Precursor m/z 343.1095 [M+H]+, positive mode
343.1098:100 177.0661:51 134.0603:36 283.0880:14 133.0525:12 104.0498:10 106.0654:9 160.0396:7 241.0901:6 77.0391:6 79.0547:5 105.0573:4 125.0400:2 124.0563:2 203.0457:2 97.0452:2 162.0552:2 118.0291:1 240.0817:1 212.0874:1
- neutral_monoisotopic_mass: 342.1016
- Possible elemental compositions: C18H15FN2O4 (+1.9 ppm), C15H22ClF3OS (-2.9 ppm), C16H12F2N6O (-5.4 ppm), C19H16F2N2S (+5.8 ppm), C14H24Cl2O5 (+6.3 ppm); 90 CHNOPSFCl formulas within 10 ppm
- Elemental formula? C18H15FN2O4
- Which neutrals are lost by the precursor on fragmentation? C2H4O2 (acetic acid) to 283.0880
- SMILES: Cc1ccc2oc(C(=O)NC(CC(=O)O)c3ccc(F)cc3)cc2n1
- Title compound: 3-(4-fluorophenyl)-3-({5-methylfuro[3,2-b]pyridin-2-yl}formamido)propanoic acid
- MS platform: Bruker timsTOF Pro 2
- Energy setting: stepped 20/40/60 eV
- Collision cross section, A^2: 187.9
